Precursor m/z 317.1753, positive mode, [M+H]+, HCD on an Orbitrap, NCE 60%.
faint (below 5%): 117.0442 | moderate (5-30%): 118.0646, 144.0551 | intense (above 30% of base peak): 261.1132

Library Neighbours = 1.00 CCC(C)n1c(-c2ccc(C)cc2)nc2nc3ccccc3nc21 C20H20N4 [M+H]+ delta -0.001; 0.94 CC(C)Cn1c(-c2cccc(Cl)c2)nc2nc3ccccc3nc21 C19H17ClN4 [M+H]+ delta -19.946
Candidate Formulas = C14H27F3O2S (-1.1 ppm), C20H20N4 (-2.4 ppm), C17H29FS2 (-4.6 ppm); 14 CHNOPSFCl formulas within 5 ppm
Formula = C20H20N4
Smiles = CCCCn1c(-c2cccc(C)c2)nc2nc3ccccc3nc21
